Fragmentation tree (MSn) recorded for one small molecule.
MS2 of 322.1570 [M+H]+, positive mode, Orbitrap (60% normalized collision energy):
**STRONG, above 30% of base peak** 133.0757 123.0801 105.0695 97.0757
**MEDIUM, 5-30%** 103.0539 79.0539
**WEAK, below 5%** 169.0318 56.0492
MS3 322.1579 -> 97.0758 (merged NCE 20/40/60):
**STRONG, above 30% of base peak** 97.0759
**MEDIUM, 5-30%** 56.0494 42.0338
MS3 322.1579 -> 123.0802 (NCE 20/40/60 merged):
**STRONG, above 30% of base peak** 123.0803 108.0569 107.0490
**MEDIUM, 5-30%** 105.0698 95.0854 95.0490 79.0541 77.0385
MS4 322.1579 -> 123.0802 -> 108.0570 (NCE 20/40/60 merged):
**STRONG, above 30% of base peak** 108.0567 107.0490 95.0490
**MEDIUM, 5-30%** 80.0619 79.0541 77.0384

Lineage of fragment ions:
C16H24N3O2S+ -(C11H15NO2S)-> C5H9N2+
Which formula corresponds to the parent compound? C16H23N3O2S
Candidate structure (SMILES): Cc1cc(C)n(C(C)CNS(=O)(=O)c2ccc(C)c(C)c2)n1
Putative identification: N-[2-(3,5-Dimethyl-pyrazol-1-yl)-propyl]-3,4-dimethyl-benzenesulfonamide
